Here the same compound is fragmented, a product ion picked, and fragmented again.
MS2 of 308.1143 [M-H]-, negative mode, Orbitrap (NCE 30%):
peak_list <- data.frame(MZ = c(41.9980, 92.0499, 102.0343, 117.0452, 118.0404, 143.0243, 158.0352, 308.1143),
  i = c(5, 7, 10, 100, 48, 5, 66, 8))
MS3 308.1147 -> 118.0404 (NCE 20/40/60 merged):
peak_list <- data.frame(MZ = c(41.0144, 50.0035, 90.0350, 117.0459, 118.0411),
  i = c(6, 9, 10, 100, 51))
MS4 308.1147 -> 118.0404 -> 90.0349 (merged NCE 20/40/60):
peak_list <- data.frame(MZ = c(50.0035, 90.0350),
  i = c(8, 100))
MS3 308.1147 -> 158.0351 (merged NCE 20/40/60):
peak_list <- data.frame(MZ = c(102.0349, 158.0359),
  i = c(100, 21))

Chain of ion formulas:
C16H14N5O2- -(C10H10N2O2)-> C6H4N3- -(N2)-> C6H4N-
C16H14N5O2- -(C8H10N2O)-> C8H4N3O-
{"formula": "C16H15N5O2", "smiles": "COc1ccccc1C=NNC(=O)Cn1nc2ccccc2n1"}
